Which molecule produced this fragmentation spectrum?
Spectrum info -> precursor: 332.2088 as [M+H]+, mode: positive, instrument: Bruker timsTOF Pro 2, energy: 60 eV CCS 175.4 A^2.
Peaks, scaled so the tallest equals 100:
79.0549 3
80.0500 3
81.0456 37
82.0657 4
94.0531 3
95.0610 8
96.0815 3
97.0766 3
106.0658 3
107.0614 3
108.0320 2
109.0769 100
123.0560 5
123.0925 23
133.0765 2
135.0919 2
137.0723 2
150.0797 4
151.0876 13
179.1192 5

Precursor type [M+H]+; M(neutral) = 332.2088 - 1.0073 = 331.2015 Da.
Even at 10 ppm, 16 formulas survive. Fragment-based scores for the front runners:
C14H26FN5O3 -1.3 ppm, 99%
C17H25N5O2 +2.1 ppm, 100%
C15H30N3O3P -2.9 ppm, 99%
Best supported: C17H25N5O2, mass error +2.1 ppm, RDBE 8.
Peak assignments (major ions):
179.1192 C10H15N2O+, loss of C7H11N3O
151.0876 C8H11N2O+, loss of C9H15N3O
123.0925 C7H11N2+, loss of C10H15N3O2
123.0560 C6H7N2O+, loss of C11H19N3O
109.0769 C6H9N2+, loss of C11H17N3O2
96.0815 C6H10N+, loss of C11H16N4O2
95.0610 C5H7N2+, loss of C12H19N3O2
82.0657 C5H8N+, loss of C12H18N4O2
81.0456 C4H5N2+, loss of C13H21N3O2
For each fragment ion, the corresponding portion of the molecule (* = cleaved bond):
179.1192 *C1CCCOC1c1cnn(CC)c1
109.0769 *Cn1nc(C)cc1C
Structure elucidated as CCn1cc(C2OCCCC2NC(=O)Cn2nc(C)cc2C)cn1; its formula is C17H25N5O2.
